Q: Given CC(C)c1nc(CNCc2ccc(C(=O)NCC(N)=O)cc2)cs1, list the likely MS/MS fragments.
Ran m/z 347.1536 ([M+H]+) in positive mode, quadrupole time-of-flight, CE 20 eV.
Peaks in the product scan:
140.0531 100
347.1542 90
273.1061 48
330.1274 25
191.0820 17
302.1329 13
133.0529 7
245.1112 6
134.0596 4
157.0793 4
155.0640 3
Collision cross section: 175.7
